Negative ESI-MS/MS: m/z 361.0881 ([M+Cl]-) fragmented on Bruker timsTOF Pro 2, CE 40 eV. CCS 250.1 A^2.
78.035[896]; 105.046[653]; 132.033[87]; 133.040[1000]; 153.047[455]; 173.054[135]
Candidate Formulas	C14H16F2N4O3 (-1.1 ppm), C12H22O10 (-8.0 ppm), C14H25ClFO3P (-8.2 ppm), C22H15FN2 (-9.9 ppm); 55 CHNOPSFCl formulas within 10 ppm
Formula	C14H16F2N4O3
Smiles	CCc1onc(C)c1NC(=O)Nc1cccnc1OCC(F)F
